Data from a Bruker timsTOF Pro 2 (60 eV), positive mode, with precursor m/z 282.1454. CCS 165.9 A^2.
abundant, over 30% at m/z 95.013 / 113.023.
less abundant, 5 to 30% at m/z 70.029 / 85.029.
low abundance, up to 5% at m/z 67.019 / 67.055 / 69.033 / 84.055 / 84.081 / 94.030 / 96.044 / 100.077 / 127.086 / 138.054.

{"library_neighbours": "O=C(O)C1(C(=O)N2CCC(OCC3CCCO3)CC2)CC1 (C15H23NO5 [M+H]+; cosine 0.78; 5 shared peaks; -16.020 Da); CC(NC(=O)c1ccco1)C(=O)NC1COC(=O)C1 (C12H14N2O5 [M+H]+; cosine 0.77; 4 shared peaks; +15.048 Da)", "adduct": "[M+H]+", "neutral_mass": "281.1376", "formula": "C13H19N3O4", "fragments": "113.023 C5H5O3+, 95.013 C5H3O2+, 85.029 C4H5O2+", "smiles": "CC(NC(=O)C1(C(=O)O)CC1)c1nc(C(C)(C)C)no1"}
